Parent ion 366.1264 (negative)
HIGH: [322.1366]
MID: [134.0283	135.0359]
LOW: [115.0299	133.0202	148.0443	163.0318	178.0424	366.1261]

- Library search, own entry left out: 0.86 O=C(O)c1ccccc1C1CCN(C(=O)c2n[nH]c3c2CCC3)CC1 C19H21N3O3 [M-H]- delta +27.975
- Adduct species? [M-H]-
- Molecule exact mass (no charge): 367.1332
- Possible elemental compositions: C11H21N5O9 (-0.7 ppm), C20H18FN3O3 (+1.2 ppm), C10H19F2N9O2S (-3.7 ppm), C11H21F4N3O6 (-8.1 ppm), C17H28Cl2FNS (+9.0 ppm); 93 CHNOPSFCl formulas within 10 ppm
- Neutral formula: C20H18FN3O3
- Best-matching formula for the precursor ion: C20H17FN3O3-
- Assign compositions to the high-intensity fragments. 322.1366 C19H17FN3O-, 135.0359 C7H4FN2-, 134.0283 C7H3FN2-
- Loss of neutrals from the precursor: CO2 (carbon dioxide) to 322.1366
- RDBE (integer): 13
- Which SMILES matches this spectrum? O=C(c1cc(F)cc2[nH]cnc12)N1CCC(C(=O)O)(c2ccccc2)CC1
- Instrument: Bruker timsTOF Pro 2
- CE: stepped 20/40/60 eV
- Collision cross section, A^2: 191.8
